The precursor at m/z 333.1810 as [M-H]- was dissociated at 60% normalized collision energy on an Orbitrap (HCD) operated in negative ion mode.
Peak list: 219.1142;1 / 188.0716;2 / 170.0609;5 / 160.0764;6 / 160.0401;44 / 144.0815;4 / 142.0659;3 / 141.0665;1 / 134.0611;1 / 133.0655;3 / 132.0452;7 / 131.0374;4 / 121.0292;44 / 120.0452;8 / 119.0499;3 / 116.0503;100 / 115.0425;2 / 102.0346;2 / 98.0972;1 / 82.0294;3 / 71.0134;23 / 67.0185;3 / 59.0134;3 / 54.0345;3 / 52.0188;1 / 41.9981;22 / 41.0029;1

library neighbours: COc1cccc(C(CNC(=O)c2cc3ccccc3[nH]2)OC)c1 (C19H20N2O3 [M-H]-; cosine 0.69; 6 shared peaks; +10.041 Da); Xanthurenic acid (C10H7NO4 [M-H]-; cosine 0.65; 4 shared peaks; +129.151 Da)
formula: C18H26N2O4
fragments: 160.0401 C9H6NO2-; 120.0452 C7H6NO-; 116.0503 C8H6N-; 71.0134 C3H3O2-; 41.9981 CNO-
class: Amino acids, peptides, and analogues
smiles: C(=O)(NC(CCC(=O)O)C(=O)N(CCC)CCC)c1ccccc1
name: proglumide
